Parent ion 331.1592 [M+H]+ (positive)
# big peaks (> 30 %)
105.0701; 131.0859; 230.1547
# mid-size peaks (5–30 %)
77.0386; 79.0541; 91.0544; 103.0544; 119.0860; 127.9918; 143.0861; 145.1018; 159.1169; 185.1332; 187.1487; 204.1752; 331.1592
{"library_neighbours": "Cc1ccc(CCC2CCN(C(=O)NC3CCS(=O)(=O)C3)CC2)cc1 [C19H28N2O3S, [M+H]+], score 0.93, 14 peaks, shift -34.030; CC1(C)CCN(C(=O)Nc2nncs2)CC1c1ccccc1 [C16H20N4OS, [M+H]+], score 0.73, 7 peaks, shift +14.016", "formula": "C17H22N4OS", "name": "4-[2-(4-methylphenyl)ethyl]-N-(1,3,4-thiadiazol-2-yl)piperidine-1-carboxamide", "smiles": "c1cc(CCC2CCN(C(=O)Nc3nncs3)CC2)ccc1C", "instrument": "Bruker timsTOF Pro 2", "collision_energy": "20/40/60 eV combined", "ccs": "188.5"}
